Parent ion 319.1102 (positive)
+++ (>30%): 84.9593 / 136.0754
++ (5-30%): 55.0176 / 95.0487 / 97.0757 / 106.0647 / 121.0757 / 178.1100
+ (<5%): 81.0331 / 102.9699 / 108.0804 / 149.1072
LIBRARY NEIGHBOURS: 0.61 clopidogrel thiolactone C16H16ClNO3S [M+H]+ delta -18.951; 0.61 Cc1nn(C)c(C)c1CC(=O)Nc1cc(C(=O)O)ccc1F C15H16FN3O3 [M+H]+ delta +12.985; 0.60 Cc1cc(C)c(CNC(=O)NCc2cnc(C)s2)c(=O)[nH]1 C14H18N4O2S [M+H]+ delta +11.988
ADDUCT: [M+H-H2O]+
NEUTRAL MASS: 336.1144
FORMULA: C16H20N2O4S
RDBE: 8
SMILES: O=S(=O)(c1ccccc1)N1CCN(CC(O)c2ccco2)CC1
INSTRUMENT: Orbitrap ID-X
COLLISION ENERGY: NCE 60
